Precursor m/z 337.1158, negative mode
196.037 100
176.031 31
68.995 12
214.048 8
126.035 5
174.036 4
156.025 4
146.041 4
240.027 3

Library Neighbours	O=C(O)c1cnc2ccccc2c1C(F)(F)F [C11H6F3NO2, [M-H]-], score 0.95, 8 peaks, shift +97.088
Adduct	[M-H]-
Neutral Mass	338.1242
Formula	C17H17F3N2O2
Fragments	196.037 C10H5F3N-, 176.031 C10H4F2N-, 156.025 C10H3FN-, 126.035 C9H4N-, 68.995 CF3-
Smiles	O=C(NCC1CCCOC1)c1cnc2ccccc2c1C(F)(F)F
Instrument	Orbitrap ID-X
Collision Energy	60% (normalized)
